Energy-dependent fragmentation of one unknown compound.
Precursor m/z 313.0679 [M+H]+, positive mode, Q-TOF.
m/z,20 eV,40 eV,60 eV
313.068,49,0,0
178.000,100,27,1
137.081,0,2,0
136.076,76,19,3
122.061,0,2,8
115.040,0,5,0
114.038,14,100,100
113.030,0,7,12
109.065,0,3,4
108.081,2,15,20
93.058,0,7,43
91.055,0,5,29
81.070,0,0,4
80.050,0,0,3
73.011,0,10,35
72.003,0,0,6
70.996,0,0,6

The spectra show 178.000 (C5H8NO2S2+) as the strongest signal at low energy, with 114.038 (C5H8NS+) taking its place at high energy.
Question: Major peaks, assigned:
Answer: 178.000 C5H8NO2S2+, 136.076 C8H10NO+, 114.038 C5H8NS+, 113.030 C5H7NS+, 108.081 C7H10N+, 93.058 C6H7N+, 91.055 C7H7+
Question: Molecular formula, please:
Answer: C13H16N2O3S2
Question: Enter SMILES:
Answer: c1(NS(=O)(=O)c2sc(C)nc2C)cc(CC)ccc1O
